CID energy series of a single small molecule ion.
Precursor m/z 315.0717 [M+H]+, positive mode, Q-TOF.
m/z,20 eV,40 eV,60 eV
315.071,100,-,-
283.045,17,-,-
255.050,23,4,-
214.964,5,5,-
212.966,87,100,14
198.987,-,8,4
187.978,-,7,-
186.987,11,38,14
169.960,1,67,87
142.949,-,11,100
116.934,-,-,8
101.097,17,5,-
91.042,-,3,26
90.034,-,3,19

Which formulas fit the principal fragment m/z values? 283.045 C12H16BrN2O+, 255.050 C11H16BrN2+, 212.966 C7H6BrN2O+, 186.987 C6H8BrN2+, 169.960 C6H5BrN+, 101.097 C6H13O+, 91.042 C6H5N+, 90.034 C6H4N+. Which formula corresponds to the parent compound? C13H19BrN2O2. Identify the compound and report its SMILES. CCC(C)C(OC)C(=O)Nc1ccc(Br)c(C)n1.
